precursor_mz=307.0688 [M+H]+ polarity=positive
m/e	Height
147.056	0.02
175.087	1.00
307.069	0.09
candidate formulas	C13H14N4OS2 (+2.0 ppm), C10H10ClF3N6 (+2.5 ppm), C18H8F2N2O (+3.4 ppm); 40 CHNOPSFCl formulas within 5 ppm
formula	C13H14N4OS2
fragments	175.087 C10H11N2O+
groups	thioether, benzene ring, imidazole
smiles	c1ccc2[nH]c(=O)n(CCCSc3nnc(C)s3)c2c1
instrument	Orbitrap ID-X
collision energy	NCE 15%
